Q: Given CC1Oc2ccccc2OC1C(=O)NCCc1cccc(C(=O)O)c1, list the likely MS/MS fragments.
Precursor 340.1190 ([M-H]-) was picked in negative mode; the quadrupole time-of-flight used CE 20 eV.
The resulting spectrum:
| m/z | rel. int. |
|---|---|
| 108.0220 | 14 |
| 149.0611 | 7 |
| 164.0720 | 4 |
| 175.0409 | 4 |
| 192.0669 | 23 |
| 224.1081 | 2 |
| 231.0906 | 5 |
| 232.0984 | 7 |
| 256.0990 | 2 |
| 296.1303 | 34 |
| 340.1192 | 100 |
